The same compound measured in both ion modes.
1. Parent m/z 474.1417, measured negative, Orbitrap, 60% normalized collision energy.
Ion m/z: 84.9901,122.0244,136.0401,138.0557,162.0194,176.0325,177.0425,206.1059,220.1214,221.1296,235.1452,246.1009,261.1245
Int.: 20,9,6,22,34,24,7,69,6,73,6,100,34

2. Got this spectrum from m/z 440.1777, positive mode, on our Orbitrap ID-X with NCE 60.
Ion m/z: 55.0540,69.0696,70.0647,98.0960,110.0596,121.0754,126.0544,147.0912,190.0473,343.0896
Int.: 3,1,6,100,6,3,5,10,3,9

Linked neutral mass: 439.1723 from 474.1417 as [M+Cl]-; 439.1704 from 440.1777 as [M+H]+
Question: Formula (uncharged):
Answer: C21H24F3N3O4
Question: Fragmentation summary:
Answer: from the [M+H]+ precursor, 343.0896 C15H14F3N2O4+, 147.0912 C9H11N2+, 110.0596 C6H8NO+, 98.0960 C6H12N+, 70.0647 C4H8N+
Question: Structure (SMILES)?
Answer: O=c1cc(CN2CCCCC2)n(CC(=O)Nc2ccc(OC(F)(F)F)cc2)cc1OC
